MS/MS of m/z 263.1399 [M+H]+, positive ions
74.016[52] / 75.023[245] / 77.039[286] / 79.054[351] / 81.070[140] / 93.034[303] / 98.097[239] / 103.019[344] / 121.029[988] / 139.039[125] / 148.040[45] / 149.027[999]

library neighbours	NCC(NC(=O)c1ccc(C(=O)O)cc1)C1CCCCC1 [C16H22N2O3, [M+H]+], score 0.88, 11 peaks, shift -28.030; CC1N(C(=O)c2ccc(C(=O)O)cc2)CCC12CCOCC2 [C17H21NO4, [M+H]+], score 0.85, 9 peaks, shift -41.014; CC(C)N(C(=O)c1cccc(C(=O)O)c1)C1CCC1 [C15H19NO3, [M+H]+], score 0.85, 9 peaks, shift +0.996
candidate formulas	C14H18N2O3 (+3.4 ppm), C13H23ClO3 (-3.6 ppm), C14H18F4 (-7.0 ppm), C11H22N2O3S (-9.5 ppm); 13 CHNOPSFCl formulas within 10 ppm
formula	C14H18N2O3
fragments	121.029 C7H5O2+; 103.019 C7H3O+; 98.097 C6H12N+; 93.034 C6H5O+; 81.070 C6H9+; 79.054 C6H7+; 77.039 C6H5+; 75.023 C6H3+
diagnostic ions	77.039 = phenyl
smiles	O=C(O)c1ccc(C(=O)NCC2CCCCN2)cc1
instrument	Bruker timsTOF Pro 2
collision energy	60 eV
ccs	166.6
